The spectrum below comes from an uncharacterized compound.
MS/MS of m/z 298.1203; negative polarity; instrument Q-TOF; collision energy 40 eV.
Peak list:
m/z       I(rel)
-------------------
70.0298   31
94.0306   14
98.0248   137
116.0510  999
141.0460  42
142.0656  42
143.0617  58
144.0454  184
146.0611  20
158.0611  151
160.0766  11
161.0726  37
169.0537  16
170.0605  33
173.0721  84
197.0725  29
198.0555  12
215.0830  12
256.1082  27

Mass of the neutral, [M-H]- basis: 298.1203 + 1.0073 = 299.1276 Da
Against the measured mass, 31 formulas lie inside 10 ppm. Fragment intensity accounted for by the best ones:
C16H17N3O3 +2.0 ppm, 100%
C10H18N7O2P +5.4 ppm, 100%
C9H14FN9O2 +7.1 ppm, 100%
Result: C16H17N3O3 (+2.0 ppm, RDBE 10). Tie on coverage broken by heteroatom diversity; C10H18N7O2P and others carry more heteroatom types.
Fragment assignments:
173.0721 C10H9N2O-, loss of C6H7NO2
158.0611 C10H8NO-, loss of C6H8N2O2
144.0454 C9H6NO-, loss of C7H10N2O2
116.0510 C8H6N-, loss of C8H10N2O3
98.0248 C4H4NO2-, loss of C12H12N2O
Suggested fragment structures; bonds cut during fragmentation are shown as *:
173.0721 *CNC(=O)C1Cc2ccccc2N1*
158.0611 *C1Cc2ccccc2N1C(C)=O
116.0510 *C1Cc2ccccc2N1*
It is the C16H17N3O3 compound drawn as CC(=O)N1c2ccccc2CC1C(=O)NCc1cc(C)no1.
